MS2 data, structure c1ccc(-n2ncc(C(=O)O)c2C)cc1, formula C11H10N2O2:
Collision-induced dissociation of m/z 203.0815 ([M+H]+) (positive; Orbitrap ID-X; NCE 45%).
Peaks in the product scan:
203.0816:411[C11H11N2O2+] 185.0711:173[C11H9N2O+] 159.0917:715[C10H11N2+] 144.0683:102[C9H8N2+] 142.0653:107[C10H8N+] 142.0526:105[C9H6N2+] 132.0808:375 130.0652:155 119.0604:151 118.0651:999 117.0573:836 115.0543:143 104.0495:106 95.0491:431 91.0542:565 56.0495:95
